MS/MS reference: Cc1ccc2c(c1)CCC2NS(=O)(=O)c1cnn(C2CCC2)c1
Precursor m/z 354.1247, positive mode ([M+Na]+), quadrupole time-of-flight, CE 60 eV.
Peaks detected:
m/e: 91.054,103.053,105.070,115.053,115.057,116.063,118.076,129.070,129.075,131.086,149.063
Relative intensity: 53,3,3,15,6,28,2,14,3,100,3
